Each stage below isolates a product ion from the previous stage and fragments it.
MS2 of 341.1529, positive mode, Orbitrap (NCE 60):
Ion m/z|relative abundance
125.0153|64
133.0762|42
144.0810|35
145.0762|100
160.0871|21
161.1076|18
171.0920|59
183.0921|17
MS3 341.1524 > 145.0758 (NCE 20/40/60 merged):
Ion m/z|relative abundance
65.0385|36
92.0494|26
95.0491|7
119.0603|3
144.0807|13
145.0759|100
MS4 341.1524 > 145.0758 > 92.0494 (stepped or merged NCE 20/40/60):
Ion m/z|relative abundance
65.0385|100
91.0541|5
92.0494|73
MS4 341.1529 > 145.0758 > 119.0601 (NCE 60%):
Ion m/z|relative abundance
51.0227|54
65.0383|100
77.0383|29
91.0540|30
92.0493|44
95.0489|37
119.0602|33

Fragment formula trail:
C19H22ClN4+ -(C10H13ClN2)-> C9H9N2+ -(C3H3N)-> C6H6N+
C19H22ClN4+ -(C10H13ClN2)-> C9H9N2+ -(C2H2)-> C7H7N2+
Adduct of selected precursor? [M+H]+. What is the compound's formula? C19H21ClN4. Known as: Liproxstatin-1. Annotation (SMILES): Clc1cccc(CN=C2Nc3ccccc3NC23CCNCC3)c1.
